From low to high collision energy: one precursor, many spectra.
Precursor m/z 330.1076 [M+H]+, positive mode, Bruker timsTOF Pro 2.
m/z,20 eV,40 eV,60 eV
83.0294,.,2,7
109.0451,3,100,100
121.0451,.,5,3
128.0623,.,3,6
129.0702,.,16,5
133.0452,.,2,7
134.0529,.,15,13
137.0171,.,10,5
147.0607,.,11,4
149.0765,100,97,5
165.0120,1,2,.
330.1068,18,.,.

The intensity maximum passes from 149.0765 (C10H10F+) at low energy to 109.0451 (C7H6F+) at high energy.
FORMULA	C17H16FN3OS
SMILES	O=C(Cc1cn2ccsc2n1)NC(c1ccc(F)cc1)C1CC1
